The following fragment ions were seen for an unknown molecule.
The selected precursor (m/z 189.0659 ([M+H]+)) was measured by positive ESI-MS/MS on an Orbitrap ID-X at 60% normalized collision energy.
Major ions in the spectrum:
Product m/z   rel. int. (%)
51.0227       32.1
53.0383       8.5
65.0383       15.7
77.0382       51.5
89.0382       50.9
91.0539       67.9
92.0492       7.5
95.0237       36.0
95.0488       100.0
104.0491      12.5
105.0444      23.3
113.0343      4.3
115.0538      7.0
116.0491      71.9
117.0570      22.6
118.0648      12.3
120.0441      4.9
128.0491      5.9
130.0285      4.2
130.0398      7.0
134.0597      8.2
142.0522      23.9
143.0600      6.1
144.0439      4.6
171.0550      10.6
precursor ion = C10H9N2O2+
fragments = 171.0550 C10H7N2O+; 143.0600 C9H7N2+; 142.0522 C9H6N2+; 95.0237 C4H3N2O+; 77.0382 C6H5+
neutral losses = H2O (water) to 171.0550; CH2O2 (formic acid (or H2O + CO)) to 143.0600
formula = C10H8N2O2
rdbe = 8
class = Organoheterocyclic compounds > Azoles
smiles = O=C(O)c1ccnn1-c1ccccc1
